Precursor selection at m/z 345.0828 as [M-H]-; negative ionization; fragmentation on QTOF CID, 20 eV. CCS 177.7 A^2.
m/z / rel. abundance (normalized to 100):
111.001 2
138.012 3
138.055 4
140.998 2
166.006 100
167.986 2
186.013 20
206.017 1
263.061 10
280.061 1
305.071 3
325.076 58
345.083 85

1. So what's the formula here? C15H17ClF2N2O3
2. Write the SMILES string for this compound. C(F)(F)COc1cc(Cl)ccc1NC(=O)CC1CCCC(=O)N1
3. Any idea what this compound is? N-[4-chloro-2-(2,2-difluoroethoxy)phenyl]-2-(6-oxopiperidin-2-yl)acetamide
